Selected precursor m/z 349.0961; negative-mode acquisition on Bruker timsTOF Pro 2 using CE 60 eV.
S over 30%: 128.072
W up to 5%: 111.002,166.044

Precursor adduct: [M-H]-. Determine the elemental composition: C17H19ClN2O4. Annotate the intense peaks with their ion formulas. 128.072 C6H10NO2-. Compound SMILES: O=C(O)C1CCN(C(=O)C2CCN(c3ccc(Cl)cc3)C2=O)CC1.
